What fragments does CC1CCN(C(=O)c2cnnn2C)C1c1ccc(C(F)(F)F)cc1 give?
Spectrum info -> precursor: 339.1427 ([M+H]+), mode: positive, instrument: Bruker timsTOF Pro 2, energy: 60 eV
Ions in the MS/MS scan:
185.0576	51	C10H8F3+
173.0571	16	C9H8F3+
165.0516	92	C10H7F2+
165.0388	32
164.0433	20
159.0419	100	C8H6F3+
145.0453	19	C10H6F+
133.0453	20
129.0701	32	C10H9+
116.0615	20
109.0453	20	C7H6F+
